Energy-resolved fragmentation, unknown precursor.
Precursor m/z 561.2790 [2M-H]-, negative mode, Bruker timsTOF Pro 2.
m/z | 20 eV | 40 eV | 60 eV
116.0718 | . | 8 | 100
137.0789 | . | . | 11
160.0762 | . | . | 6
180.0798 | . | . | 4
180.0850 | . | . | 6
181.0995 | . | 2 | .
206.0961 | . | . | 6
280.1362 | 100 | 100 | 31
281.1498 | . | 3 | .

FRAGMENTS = 116.0718 C5H10NO2-
FORMULA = C15H20FNO3
SMILES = CC(NC(=O)C(CC)c1ccc(F)cc1)C(C)C(=O)O
